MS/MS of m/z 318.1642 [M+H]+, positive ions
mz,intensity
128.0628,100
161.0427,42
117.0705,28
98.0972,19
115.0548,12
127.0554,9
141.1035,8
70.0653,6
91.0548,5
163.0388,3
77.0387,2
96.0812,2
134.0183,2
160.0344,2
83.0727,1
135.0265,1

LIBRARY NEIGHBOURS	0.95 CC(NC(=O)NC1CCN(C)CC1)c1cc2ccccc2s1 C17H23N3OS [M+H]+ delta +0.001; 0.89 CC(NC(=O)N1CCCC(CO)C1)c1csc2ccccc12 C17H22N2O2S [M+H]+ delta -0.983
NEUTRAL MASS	317.1562
FORMULA	C17H23N3OS
SMILES	CC(NC(=O)NC1CCN(C)CC1)c1csc2ccccc12
INSTRUMENT	Bruker timsTOF Pro 2
COLLISION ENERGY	60 eV
CCS	173.4
